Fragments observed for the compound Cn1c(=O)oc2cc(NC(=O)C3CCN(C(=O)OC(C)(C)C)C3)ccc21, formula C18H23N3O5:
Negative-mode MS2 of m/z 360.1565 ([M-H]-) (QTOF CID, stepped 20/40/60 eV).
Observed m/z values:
# m/z	rel. int.	Ion
148.0276	0.40	C7H4N2O2-
163.0508	0.23	C8H7N2O2-
175.0149	0.29	C8H3N2O3-
245.0779	0.03
260.1038	0.66	C13H14N3O3-
360.1559	1.00	C18H22N3O5-
